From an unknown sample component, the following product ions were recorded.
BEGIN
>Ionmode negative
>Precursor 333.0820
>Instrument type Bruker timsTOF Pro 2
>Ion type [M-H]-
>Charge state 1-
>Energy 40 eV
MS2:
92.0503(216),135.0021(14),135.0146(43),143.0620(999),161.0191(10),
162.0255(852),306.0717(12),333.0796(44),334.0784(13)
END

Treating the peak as [M-H]- leaves a neutral of 333.0820 + 1.0073 = 334.0893 Da.
Filtering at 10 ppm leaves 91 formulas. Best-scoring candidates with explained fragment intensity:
C12H13F3N4O4 +1.2 ppm, 99%
C18H14N4OS +1.3 ppm, 99%
C10H10N10O4 +1.9 ppm, 99%
C10H18N6O3S2 +3.3 ppm, 99%
C9H15ClN8O4 -3.6 ppm, 99%
Spectrum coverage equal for C18H14N4OS and C10H10N10O4. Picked C18H14N4OS, +1.3 ppm, RDBE 14.
Annotated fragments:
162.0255 C8H6N2S-, loss of C10H7N2O
143.0620 C9H7N2-, loss of C9H6N2OS
135.0146 C7H5NS-, loss of C11H8N3O
Confirmed: N#Cc1c(NC(=O)c2ccn(-c3ccccc3)n2)sc2c1CCC2 (C18H14N4OS).
